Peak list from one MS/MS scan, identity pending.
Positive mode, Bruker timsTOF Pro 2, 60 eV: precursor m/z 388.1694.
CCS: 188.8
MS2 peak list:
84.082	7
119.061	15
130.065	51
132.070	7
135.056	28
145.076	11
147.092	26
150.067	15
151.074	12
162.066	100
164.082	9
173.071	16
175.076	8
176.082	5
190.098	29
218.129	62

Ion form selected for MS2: [M+H]+. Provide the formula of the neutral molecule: C20H25N3O3S. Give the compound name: 3-(3-ethylbenzenesulfonamido)-4-(piperidin-1-yl)benzamide. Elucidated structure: CCc1cccc(S(=O)(=O)Nc2cc(C(N)=O)ccc2N2CCCCC2)c1.
